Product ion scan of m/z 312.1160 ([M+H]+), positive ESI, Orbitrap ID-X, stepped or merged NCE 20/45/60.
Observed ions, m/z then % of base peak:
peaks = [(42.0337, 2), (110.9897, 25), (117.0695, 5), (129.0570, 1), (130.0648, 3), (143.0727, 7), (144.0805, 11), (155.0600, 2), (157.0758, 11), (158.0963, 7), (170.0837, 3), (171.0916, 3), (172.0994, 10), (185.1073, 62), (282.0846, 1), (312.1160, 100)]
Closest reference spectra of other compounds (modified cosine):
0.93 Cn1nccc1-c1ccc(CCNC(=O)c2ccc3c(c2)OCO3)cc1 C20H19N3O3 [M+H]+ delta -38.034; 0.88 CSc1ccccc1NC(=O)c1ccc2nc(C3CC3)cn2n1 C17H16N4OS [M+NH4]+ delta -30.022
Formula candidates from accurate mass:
C15H19FNO3P (+0.2 ppm), C17H17N3OS (-1.6 ppm), C9H19ClFN7S (-2.6 ppm), C11H19ClF5NO (+3.8 ppm); 19 CHNOPSFCl formulas within 5 ppm
Empirical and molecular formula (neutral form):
C17H17N3OS
Identify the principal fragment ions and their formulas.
185.1073 C12H13N2+, 157.0758 C10H9N2+, 110.9897 C5H3OS+
Give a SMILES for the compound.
Cn1nccc1-c1ccc(CCNC(=O)c2ccsc2)cc1
Can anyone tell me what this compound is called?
N-{2-[4-(1-methyl-1H-pyrazol-5-yl)phenyl]ethyl}thiophene-3-carboxamide
